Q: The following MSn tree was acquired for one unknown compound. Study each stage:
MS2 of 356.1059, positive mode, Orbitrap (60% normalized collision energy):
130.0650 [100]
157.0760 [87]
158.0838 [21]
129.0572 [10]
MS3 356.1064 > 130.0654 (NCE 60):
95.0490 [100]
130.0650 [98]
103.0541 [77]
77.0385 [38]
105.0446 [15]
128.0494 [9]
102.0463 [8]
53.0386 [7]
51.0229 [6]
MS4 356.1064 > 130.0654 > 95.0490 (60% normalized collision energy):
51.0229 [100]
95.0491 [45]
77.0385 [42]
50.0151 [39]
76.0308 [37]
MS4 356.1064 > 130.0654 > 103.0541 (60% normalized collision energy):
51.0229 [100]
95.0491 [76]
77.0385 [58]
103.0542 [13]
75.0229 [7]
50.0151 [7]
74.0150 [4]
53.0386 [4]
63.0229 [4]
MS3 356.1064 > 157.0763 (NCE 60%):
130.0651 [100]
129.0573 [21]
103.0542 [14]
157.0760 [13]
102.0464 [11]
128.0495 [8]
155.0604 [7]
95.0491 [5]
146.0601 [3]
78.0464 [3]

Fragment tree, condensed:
C18H18N3O3S+ -(C9H10N2O3S)-> C9H8N+ -(CHN)-> C8H7+
C18H18N3O3S+ -(C8H9NO3S)-> C10H9N2+
1. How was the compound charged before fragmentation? [M+H]+
2. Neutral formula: C18H17N3O3S
3. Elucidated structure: CN(c1cccc2cccnc12)S(=O)(=O)c1ccc(C(=O)NC)cc1
